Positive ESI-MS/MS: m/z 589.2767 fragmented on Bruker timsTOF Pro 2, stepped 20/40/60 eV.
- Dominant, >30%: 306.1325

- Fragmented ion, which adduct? [2M+Na]+
- Write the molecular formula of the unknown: C15H17N5O
